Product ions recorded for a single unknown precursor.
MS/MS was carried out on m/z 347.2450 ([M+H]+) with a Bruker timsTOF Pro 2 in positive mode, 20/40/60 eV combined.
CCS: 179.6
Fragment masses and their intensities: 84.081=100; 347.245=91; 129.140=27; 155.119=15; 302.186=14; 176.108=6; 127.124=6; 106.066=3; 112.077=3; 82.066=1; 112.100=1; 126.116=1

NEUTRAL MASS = 346.2369
FRAGMENTS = 155.119 C8H15N2O+, 129.140 C7H17N2+, 84.081 C5H10N+
DIAGNOSTIC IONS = 84.081 = tetrahydropyridinium (piperidine type)
FORMULA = C19H30N4O2
GROUPS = amide, tertiary amine, urea, benzene ring, piperidine
SMILES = CC(C)C(=O)Nc1cccc(CNC(=O)N2CCCC(N(C)C)C2)c1
